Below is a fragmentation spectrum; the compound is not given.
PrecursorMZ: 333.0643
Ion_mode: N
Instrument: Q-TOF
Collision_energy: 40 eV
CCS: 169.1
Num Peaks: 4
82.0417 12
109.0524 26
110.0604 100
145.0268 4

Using [M-H]-, the arithmetic 333.0643 + 1.0073 gives 334.0716 Da for M.
100 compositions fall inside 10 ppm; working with C12H13F3N4O2S (+1.3 ppm; RDBE 7).
Fragment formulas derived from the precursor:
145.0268 C7H4F3-, loss of C5H8N4O2S
109.0524 C4H5N4-, loss of C8H7F3O2S
Assign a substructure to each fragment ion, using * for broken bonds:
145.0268 *c1ccccc1C(F)(F)F
109.0524 *Nc1nc(C)nn1C
Name: N-(1,3-dimethyl-1H-1,2,4-triazol-5-yl)-1-[2-(trifluoromethyl)phenyl]methanesulfonamide; Formula: C12H13F3N4O2S; SMILES: Cc1nc(NS(=O)(=O)Cc2ccccc2C(F)(F)F)n(C)n1
